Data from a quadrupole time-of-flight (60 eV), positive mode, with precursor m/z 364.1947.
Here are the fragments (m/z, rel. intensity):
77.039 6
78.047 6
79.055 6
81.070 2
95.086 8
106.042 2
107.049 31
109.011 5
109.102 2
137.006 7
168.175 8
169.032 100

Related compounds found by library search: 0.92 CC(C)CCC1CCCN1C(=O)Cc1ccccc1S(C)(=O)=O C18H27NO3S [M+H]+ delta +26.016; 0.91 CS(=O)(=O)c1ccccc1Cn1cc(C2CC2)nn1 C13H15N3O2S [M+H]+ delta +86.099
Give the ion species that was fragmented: [M+H]+
Assigned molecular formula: C20H29NO3S
Functional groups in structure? amide, sulfone, benzene ring, piperidine
Inferred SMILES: O=S(C)(=O)c1ccccc1CC(=O)N1CCC(C)C2(CCCCC2)C1
